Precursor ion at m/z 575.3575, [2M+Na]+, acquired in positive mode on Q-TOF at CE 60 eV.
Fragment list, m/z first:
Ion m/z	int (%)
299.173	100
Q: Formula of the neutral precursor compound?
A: C16H24N2O2
Q: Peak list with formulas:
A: 299.173 C16H24N2NaO2+
